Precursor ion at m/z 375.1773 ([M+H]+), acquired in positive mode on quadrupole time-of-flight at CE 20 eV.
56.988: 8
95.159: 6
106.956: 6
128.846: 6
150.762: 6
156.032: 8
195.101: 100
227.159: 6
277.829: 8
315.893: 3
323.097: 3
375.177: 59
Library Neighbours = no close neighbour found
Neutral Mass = 374.1703
Formula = C17H22N6O4
Precursor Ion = C17H23N6O4+
Groups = imide, nitrile, urea, pyrimidine
Smiles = Cn1c(NCCCN2C(=O)NC3(CCCC3)C2=O)c(C#N)c(=O)n(C)c1=O
